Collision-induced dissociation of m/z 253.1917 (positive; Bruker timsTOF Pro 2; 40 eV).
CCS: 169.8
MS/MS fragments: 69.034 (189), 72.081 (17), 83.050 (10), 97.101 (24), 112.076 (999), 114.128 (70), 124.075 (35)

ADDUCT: [M+H]+
FORMULA: C14H24N2O2
RDBE: 4
GROUPS: amide; lactam
SMILES: CC1CC(=O)NC(C(=O)NC2C(C)(C)C2(C)C)C1
